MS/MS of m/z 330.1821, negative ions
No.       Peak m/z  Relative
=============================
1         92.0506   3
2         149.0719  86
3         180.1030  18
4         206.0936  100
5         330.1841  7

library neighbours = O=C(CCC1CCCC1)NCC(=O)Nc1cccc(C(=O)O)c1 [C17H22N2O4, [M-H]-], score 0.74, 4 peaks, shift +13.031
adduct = [M-H]-
formula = C18H25N3O3
precursor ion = C18H24N3O3-
groups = amide; benzene ring
smiles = CNC(=O)c1ccc(NC(=O)CNC(=O)CCC2CCCC2)cc1
instrument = Orbitrap ID-X
collision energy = NCE 30
